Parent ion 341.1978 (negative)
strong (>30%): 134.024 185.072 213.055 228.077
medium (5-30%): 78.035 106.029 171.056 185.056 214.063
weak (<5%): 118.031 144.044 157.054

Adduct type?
[M-H]-
Uncharged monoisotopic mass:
342.2056
Predicted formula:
C19H26N4O2
Putative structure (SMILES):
C(CN1CCC(C)C1)Oc1ccc(NC(=O)c2cnn(C)c2C)cc1
Which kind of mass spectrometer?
Bruker timsTOF Pro 2
Which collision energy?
60 eV
Collision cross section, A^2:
203.1
